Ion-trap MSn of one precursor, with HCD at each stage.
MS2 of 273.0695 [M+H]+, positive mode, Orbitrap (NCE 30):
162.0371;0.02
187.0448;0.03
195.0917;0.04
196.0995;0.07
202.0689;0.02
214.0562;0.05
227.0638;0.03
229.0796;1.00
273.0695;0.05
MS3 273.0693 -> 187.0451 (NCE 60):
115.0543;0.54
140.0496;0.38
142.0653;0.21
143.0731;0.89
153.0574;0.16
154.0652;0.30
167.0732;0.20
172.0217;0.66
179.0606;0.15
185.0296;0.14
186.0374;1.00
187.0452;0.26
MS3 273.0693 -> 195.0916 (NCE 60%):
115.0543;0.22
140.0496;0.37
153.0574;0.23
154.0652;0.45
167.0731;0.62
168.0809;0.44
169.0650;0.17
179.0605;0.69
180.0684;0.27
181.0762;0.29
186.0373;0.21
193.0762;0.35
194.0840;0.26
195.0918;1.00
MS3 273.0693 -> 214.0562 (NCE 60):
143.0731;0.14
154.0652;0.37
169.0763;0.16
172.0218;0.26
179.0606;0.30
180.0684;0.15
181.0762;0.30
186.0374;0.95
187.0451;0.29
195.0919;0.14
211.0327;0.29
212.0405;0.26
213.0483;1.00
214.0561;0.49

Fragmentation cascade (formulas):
C14H13N2O2S+ -(C2H3O2)-> C12H10N2S+
Q: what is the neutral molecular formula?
C14H12N2O2S
Inferred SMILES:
Cc1cc(C)c2c(-n3cccc3)c(C(=O)O)sc2n1
